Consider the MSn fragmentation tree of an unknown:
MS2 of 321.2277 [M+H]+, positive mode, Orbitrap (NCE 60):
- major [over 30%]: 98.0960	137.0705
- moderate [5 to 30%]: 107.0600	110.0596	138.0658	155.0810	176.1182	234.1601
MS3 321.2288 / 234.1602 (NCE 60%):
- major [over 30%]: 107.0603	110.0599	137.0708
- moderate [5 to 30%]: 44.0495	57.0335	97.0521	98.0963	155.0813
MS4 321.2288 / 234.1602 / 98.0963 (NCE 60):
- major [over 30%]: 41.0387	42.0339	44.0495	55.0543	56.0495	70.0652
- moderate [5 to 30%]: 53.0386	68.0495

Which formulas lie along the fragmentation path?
C17H29N4O2+, minus C4H9NO gives C13H20N3O+, minus C7H8N2O gives C6H12N+
Formula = C17H28N4O2
Smiles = C1CCN(Cc2n[nH]c3c2COCC3)C(CN2CCOCC2)C1
Name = 4-{[1-({1H,4H,6H,7H-pyrano[4,3-c]pyrazol-3-yl}methyl)piperidin-2-yl]methyl}morpholine
